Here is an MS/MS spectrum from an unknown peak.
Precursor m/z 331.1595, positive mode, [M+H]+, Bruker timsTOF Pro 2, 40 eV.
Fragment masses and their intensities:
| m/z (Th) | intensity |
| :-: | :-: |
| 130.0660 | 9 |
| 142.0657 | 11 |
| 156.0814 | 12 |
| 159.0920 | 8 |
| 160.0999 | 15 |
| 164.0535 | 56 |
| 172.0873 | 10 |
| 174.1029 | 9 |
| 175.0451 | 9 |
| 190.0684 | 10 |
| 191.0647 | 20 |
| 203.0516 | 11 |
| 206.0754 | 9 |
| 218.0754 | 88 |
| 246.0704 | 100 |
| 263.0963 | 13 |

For [M+H]+ the neutral molecule weighs 331.1595 - 1.0073 = 330.1522.
formula_candidates=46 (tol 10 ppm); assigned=C17H22N4OS; error=+2.4 ppm; rdbe=9
Fragment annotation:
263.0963 C12H15N4OS+, loss of C5H8
246.0704 C12H12N3OS+, loss of C5H11N
218.0754 C11H12N3S+, loss of C6H11NO
174.1029 C10H12N3+, loss of C7H11NOS
172.0873 C10H10N3+, loss of C7H13NOS
Fragmentation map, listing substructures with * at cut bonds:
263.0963 *NC(=O)CSc1nncn1-c1cc(C)ccc1C
246.0704 *C(=O)CSc1nncn1-c1cc(C)ccc1C
218.0754 *CSc1nncn1-c1cc(C)ccc1C
174.1029 *c1nncn1-c1cc(C)ccc1C
What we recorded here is N-(1-cyclopropylethyl)-2-{[4-(2,5-dimethylphenyl)-4H-1,2,4-triazol-3-yl]sulfanyl}acetamide, with formula C17H22N4OS and SMILES Cc1ccc(C)c(-n2cnnc2SCC(=O)NC(C)C2CC2)c1.
Stereo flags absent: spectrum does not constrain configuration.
